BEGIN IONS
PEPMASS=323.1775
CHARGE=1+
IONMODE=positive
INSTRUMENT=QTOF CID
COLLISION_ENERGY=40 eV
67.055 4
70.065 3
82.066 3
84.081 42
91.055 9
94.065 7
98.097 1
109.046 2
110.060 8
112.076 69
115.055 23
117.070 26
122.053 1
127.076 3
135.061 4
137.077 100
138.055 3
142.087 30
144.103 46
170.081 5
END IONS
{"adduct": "[M+H]+", "formula": "C17H23FN2O3", "smiles": "COC(=O)C1CCN(C(=O)NC(C)c2ccc(C)c(F)c2)CC1", "name": "methyl 1-{[1-(3-fluoro-4-methylphenyl)ethyl]carbamoyl}piperidine-4-carboxylate"}
